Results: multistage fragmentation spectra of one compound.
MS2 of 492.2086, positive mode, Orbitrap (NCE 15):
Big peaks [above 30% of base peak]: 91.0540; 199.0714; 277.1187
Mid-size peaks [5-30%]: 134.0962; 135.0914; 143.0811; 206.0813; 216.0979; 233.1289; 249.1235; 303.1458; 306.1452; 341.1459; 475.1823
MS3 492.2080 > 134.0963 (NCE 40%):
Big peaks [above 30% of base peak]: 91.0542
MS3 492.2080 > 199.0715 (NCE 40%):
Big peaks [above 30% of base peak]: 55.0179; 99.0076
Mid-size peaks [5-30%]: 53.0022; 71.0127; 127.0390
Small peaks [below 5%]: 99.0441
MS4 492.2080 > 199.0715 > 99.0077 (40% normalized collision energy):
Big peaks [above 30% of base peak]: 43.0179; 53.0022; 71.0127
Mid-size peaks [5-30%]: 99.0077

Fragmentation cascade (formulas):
C22H30N5O8+ -(C13H18N4O8)-> C9H12N+
C22H30N5O8+ -(C14H19N3O4)-> C8H11N2O4+ -(C4H8N2O)-> C4H3O3+
Precursor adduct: [M+H]+
What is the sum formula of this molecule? C22H29N5O8
Inferred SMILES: CCOC(=O)C=CC(=O)N(CC(N)=O)NC(=O)C(C)NC(=O)C(C)NC(=O)OCc1ccccc1
